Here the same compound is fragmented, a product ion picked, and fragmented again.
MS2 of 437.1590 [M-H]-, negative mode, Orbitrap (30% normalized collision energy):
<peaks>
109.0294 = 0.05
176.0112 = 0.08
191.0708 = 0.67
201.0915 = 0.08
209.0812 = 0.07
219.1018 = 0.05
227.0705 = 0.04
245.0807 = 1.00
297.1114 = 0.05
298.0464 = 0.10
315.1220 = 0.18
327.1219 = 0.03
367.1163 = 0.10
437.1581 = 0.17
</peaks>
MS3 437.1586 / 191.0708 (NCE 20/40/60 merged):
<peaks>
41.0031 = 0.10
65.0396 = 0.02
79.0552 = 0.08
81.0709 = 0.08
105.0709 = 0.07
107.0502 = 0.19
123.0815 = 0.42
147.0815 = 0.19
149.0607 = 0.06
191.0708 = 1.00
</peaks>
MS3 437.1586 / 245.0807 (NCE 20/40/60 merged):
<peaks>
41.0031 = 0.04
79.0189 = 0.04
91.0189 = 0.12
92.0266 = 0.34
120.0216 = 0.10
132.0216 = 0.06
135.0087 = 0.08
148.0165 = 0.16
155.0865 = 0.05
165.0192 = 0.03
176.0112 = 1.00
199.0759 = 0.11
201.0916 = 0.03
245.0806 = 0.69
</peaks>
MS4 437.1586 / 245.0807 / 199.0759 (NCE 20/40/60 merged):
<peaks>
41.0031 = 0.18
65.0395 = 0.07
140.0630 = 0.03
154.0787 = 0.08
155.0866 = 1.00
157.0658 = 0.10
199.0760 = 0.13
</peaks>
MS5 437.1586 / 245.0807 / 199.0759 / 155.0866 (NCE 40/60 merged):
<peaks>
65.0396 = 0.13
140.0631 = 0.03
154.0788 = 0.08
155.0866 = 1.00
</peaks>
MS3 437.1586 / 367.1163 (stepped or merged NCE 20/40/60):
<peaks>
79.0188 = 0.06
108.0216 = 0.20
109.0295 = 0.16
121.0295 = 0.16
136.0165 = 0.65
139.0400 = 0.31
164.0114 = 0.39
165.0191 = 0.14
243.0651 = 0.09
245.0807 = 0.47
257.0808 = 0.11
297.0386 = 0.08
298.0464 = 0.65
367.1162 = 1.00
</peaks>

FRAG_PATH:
C25H25O7-, minus C11H12O3 gives C14H13O4-, minus CH2O2 gives C13H11O2-, minus CO2 gives C12H11-
C25H25O7-, minus C4H6O gives C21H19O6-
Formula: C25H26O7
Smiles: C=C(C)C(O)Cc1c(O)cc(O)c2c(=O)c(CC=C(C)C)c(-c3ccc(O)cc3O)oc12
